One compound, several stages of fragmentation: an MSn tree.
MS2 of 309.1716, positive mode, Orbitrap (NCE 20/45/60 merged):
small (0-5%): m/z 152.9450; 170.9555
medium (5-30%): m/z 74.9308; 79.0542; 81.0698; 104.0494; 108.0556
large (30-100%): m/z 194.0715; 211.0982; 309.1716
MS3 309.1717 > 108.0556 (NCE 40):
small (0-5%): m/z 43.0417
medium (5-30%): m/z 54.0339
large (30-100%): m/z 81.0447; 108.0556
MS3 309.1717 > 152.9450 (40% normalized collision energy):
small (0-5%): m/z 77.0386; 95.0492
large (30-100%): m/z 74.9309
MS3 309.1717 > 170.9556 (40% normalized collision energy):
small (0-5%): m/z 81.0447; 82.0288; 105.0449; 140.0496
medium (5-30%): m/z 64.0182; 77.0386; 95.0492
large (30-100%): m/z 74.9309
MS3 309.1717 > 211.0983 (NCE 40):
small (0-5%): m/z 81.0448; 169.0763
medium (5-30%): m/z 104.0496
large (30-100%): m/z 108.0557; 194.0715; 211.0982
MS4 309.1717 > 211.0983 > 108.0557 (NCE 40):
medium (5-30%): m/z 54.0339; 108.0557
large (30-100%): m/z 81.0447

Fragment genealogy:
C18H21N4O+ -(C6H10O)-> C12H11N4+
adduct	[M+H]+
formula	C18H20N4O
class	Organoheterocyclic compounds > Pyrrolopyrimidines > Pyrrolo2,3-dpyrimidines
smiles	OC1CCC(Nc2nc(-c3ccccc3)nc3[nH]ccc23)CC1
name	Derenofylline
